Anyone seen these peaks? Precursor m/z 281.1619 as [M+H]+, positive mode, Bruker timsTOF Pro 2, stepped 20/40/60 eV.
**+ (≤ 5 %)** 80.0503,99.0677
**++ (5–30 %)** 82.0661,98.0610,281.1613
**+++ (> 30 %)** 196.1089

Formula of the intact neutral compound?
C13H20N4O3
Exam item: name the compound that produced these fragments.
N-cyclopropyl-2-[(3R,4R)-3-hydroxy-4-[(1-methyl-1H-pyrazol-4-yl)oxy]pyrrolidin-1-yl]acetamide
SMILES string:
Cn1cc(OC2CN(CC(=O)NC3CC3)CC2O)cn1
